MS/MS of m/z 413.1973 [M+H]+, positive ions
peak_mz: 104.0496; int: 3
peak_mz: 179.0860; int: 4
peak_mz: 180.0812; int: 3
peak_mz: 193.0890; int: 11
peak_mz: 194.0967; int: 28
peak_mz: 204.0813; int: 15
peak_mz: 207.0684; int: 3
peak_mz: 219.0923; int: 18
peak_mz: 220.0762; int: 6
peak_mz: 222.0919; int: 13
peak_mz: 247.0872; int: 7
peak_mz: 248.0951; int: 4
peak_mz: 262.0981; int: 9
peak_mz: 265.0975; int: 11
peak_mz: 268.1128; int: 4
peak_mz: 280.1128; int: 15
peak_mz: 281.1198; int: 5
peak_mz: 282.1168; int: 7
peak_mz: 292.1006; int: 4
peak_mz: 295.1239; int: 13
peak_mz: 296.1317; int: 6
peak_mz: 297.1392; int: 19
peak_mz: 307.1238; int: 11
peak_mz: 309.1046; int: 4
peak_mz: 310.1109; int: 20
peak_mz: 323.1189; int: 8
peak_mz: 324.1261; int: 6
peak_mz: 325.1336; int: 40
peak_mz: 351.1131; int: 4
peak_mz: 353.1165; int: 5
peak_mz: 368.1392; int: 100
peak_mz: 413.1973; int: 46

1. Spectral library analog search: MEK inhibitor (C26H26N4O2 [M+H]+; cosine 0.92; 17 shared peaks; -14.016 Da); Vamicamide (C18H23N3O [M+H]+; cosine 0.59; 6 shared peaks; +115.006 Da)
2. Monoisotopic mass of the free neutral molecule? 412.1899
3. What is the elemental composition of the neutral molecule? C25H24N4O2
4. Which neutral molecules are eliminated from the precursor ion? C2H7N (dimethylamine or ethylamine) to 368.1392
5. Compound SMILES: CN(C)Cc1cccc(N=C(c2ccccc2)c2c(O)[nH]c3cc(C(N)=O)ccc23)c1
6. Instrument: Orbitrap ID-X
7. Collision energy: NCE 20/30/60 merged
